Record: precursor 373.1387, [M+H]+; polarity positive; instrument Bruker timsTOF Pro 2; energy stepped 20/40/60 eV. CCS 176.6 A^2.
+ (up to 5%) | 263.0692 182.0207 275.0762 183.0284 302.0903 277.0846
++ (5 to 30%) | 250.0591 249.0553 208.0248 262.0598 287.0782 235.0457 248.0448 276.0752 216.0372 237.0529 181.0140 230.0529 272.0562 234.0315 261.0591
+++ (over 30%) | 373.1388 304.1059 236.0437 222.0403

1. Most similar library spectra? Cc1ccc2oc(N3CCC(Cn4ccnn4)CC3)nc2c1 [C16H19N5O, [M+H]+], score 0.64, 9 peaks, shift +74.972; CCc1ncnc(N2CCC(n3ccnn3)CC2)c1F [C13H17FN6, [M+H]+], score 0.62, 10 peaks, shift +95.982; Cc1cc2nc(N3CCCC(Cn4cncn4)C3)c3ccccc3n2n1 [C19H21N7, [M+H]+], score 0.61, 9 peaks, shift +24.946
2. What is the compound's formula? C18H15F3N6
3. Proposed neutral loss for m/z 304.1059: C2H3N3
4. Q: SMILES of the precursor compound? N#Cc1cnc2c(F)c(F)c(F)cc2c1N1CCC(Cn2ccnn2)CC1
